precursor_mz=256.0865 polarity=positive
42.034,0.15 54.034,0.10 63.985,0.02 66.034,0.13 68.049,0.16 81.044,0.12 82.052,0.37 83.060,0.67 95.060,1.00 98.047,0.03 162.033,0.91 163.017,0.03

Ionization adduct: [M+H]+. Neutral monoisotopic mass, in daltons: 255.0790. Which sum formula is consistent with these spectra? C9H13N5O2S. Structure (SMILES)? Cc1[nH]ncc1CNS(=O)(=O)c1cn(C)cn1. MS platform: Orbitrap ID-X. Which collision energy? NCE 60%.
